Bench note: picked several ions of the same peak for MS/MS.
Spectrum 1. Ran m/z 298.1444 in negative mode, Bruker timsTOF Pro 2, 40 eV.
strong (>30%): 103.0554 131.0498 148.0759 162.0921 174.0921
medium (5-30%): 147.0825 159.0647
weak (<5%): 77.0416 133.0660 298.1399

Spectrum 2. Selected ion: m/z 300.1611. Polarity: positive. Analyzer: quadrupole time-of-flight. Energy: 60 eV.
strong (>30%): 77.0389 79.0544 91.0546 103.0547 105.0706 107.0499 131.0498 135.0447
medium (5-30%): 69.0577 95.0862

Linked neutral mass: 299.1517 from 298.1444 as [M-H]-, 299.1538 from 300.1611 as [M+H]+
FORMULA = C18H21NO3
FRAGMENTS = from the [M+H]+ precursor, 107.0499 C7H7O+; 105.0706 C8H9+; 103.0547 C8H7+; 79.0544 C6H7+; 77.0389 C6H5+
SMILES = O=C(O)c1ccc(CCC(=O)N2CC3CC=CCC3C2)cc1
NAME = 4-[3-(2,3,3a,4,7,7a-hexahydro-1H-isoindol-2-yl)-3-oxopropyl]benzoic acid
